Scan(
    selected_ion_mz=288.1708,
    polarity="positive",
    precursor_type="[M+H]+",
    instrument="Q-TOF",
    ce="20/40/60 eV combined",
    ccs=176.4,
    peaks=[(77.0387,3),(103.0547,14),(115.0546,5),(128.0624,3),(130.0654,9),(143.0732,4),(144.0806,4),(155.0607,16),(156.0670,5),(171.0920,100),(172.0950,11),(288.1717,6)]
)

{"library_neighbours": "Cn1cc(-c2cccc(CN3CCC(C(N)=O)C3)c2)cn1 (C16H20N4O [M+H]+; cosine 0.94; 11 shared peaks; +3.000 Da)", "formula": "C16H21N3O2", "precursor_ion": "C16H22N3O2+", "smiles": "Cn1cc(-c2cccc(CNC3(CO)CCOC3)c2)cn1"}
